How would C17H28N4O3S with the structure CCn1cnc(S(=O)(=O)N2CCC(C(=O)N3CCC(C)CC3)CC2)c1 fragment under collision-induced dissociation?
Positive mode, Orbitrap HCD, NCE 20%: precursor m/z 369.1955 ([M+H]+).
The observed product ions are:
100.112  62 | 242.096  66 | 270.091  216 | 273.127  68 | 369.195  1000
